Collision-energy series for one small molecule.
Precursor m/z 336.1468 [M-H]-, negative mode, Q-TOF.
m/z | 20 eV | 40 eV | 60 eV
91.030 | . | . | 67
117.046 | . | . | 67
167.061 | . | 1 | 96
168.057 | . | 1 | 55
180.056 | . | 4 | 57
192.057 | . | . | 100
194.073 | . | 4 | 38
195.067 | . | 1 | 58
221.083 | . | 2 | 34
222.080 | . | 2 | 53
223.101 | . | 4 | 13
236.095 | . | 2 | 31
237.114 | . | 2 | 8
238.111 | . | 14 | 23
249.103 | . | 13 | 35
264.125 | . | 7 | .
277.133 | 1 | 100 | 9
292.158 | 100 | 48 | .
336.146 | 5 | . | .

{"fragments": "292.158 C17H18N5-; 238.111 C13H12N5-; 236.095 C13H10N5-; 223.101 C13H11N4-; 222.080 C12H8N5-; 221.083 C13H9N4-; 180.056 C11H6N3-; 168.057 C10H6N3-", "formula": "C18H19N5O2", "smiles": "Cc1nn(C)c2nc(C=Cc3cnn(C4CCC4)c3)cc(C(=O)O)c12", "name": "6-[2-(1-cyclobutyl-1H-pyrazol-4-yl)ethenyl]-1,3-dimethyl-1H-pyrazolo[3,4-b]pyridine-4-carboxylic acid"}
